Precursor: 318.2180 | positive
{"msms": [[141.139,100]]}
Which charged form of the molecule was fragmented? [M+H]+. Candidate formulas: C11H27N9S (-0.9 ppm), C18H27N3O2 (+1.2 ppm), C17H32ClNO2 (-4.5 ppm), C14H23N9 (+9.7 ppm); 12 CHNOPSFCl formulas within 10 ppm. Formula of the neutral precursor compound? C18H27N3O2. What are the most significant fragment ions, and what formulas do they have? 141.139 C8H17N2+. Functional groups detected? methoxy, tertiary amine, urea, benzene ring, piperidine, piperazine. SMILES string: COc1ccccc1CCNC(=O)N1CCN2CCCCC2C1. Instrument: Bruker timsTOF Pro 2. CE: 20 eV. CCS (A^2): 170.9.
